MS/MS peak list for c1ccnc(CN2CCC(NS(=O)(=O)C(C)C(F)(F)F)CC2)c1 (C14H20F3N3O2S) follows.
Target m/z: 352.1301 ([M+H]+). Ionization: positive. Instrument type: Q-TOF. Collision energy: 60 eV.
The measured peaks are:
{"mz": [68.050, 80.050, 82.066, 84.081, 92.050, 93.058, 111.092, 117.058, 118.065, 119.061, 121.077, 144.081], "intensity": [70, 133, 123, 57, 542, 1000, 381, 66, 48, 93, 131, 51], "label": ["C4H6N+", "", "C5H8N+", "C5H10N+", "C6H6N+", "C6H7N+", "C6H11N2+", "C8H7N+", "C8H8N+", "C7H7N2+", "C7H9N2+", "C10H10N+"]}
Ion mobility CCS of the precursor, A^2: 178.0
